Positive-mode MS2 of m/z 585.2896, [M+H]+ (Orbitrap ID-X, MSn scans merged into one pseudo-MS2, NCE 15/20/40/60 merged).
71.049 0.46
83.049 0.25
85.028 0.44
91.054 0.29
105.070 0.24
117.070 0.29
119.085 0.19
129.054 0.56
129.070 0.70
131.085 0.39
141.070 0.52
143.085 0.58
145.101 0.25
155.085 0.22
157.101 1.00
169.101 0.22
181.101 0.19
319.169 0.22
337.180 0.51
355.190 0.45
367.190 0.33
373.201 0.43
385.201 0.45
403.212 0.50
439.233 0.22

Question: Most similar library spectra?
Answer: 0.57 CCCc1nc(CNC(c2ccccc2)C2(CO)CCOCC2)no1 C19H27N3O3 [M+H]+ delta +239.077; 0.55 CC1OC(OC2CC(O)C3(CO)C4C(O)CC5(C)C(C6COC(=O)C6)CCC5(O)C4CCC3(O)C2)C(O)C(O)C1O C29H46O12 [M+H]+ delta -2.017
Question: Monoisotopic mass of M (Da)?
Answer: 584.2833
Question: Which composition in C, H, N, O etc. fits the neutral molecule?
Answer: C29H44O12
Question: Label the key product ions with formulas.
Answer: 403.212 C23H31O6+; 385.201 C23H29O5+; 157.101 C12H13+; 143.085 C11H11+; 141.070 C11H9+; 129.070 C10H9+; 129.054 C6H9O3+; 71.049 C4H7O+
Question: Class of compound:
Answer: Steroids and steroid derivatives / Steroid lactones
Question: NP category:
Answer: Terpenoids > Steroids > Cardenolides
Question: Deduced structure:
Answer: C1CC2C(C(O)CC3(C)C(C4=CC(=O)OC4)CCC23O)C2(CO)C(O)CC(OC3OC(C)C(O)C(O)C3O)CC12O
Question: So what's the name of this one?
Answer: ouabain
Question: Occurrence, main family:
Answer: Apocynaceae
